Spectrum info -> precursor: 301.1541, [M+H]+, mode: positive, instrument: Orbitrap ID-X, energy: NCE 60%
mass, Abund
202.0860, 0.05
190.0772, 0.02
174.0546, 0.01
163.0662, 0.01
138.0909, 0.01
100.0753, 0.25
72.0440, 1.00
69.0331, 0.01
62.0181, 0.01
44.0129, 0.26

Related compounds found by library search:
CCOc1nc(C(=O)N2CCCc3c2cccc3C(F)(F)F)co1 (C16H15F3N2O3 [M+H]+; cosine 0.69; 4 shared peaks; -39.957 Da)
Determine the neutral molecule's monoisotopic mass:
300.1474
From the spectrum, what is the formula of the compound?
C17H20N2O3
Annotate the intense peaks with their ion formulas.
202.0860 C12H12NO2+, 100.0753 C5H10NO+, 72.0440 C3H6NO+
Loss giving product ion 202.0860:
C5H9NO
Notes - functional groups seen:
carbamate; benzene ring; pyridine
Top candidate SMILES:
CCN(CC)C(=O)Oc1cc(=O)n2c3c(cccc13)CCC2
Identity:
5-oxo-2,3-dihydro-1H,5H-pyrido[3,2,1-ij]quinolin-7-yl diethylcarbamate
